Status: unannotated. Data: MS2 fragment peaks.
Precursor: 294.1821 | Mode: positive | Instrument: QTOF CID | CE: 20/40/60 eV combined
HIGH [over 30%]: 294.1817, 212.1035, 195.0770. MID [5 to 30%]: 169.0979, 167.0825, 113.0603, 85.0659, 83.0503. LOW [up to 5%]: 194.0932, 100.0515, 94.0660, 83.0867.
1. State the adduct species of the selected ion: [M+H]+
2. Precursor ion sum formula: C15H24N3O3+
3. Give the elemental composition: C15H23N3O3
4. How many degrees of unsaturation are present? 6
5. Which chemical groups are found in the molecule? amide
6. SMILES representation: O=C(Cc1noc(C2CCOCC2)n1)NC1CCCCC1
